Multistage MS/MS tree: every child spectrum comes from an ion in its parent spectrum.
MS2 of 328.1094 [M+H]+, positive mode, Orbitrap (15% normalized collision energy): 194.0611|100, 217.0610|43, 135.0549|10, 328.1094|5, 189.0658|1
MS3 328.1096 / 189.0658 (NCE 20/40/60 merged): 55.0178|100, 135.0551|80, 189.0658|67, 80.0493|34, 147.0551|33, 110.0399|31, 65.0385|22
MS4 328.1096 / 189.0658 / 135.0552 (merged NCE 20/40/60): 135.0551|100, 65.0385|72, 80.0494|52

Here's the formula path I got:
C17H15FN3O3+, minus C7H6FNO gives C10H9N2O2+, minus C3H2O gives C7H7N2O+
1. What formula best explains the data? C17H14FN3O3
2. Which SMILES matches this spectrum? O=C(CCC(=O)Nc1noc2ccccc12)Nc1ccc(F)cc1
